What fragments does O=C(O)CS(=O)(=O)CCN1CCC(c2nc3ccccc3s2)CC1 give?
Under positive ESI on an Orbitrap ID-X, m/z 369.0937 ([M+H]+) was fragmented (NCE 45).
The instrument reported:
| Mass | rel_int |
| ---: | ---: |
| 83.0726 | 24 |
| 96.0804 | 100 |
| 110.0960 | 15 |
| 136.0212 | 12 |
| 162.0368 | 9 |
| 175.0448 | 17 |
| 176.0526 | 13 |
| 188.0525 | 58 |
| 188.0734 | 13 |
| 202.0682 | 47 |
| 231.0949 | 82 |
| 245.1105 | 15 |
